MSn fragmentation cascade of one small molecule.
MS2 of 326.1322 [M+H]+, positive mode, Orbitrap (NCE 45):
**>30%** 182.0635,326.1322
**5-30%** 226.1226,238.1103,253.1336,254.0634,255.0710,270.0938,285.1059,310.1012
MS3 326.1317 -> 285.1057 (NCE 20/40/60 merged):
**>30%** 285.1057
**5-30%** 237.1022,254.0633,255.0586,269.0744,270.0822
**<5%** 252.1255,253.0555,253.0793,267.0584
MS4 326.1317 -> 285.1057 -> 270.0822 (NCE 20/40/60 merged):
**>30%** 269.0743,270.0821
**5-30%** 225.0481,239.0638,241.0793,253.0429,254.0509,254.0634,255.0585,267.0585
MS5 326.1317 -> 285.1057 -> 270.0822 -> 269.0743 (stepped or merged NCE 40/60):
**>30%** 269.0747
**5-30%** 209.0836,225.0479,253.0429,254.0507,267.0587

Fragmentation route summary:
C18H20N3OS+ -(C2H3N)-> C16H17N2OS+ -(CH3)-> C15H14N2OS+ -(H)-> C15H13N2OS+
formula: C18H19N3OS
smiles: c1(-c2nc(NC)sc2-c2ncc(C)c(OC)c2C)ccccc1
